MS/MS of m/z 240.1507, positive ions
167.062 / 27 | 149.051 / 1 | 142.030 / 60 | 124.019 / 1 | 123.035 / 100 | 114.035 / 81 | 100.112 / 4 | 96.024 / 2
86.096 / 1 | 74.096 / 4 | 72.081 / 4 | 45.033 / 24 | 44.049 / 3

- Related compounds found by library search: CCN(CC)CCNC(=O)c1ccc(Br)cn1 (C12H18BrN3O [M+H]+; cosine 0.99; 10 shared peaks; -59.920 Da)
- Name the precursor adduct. [M+H]+
- Which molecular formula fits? C12H18FN3O
- Annotated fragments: 167.062 C8H8FN2O+; 123.035 C6H4FN2+; 100.112 C6H14N+
- What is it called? Melanin probe-1
- Output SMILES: C(C)N(CC)CCNC(=O)c1ccc(F)cn1
- Which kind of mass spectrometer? Orbitrap ID-X
- Energy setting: 60% (normalized)
